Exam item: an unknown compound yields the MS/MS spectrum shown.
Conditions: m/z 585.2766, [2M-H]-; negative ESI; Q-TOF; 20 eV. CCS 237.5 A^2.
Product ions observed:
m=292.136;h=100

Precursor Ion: C32H39F2N2O6-
Formula: C16H20FNO3
Rdbe: 7
Smiles: c1cc(F)cc(CC(=O)N2CCC(CCC(=O)O)CC2)c1
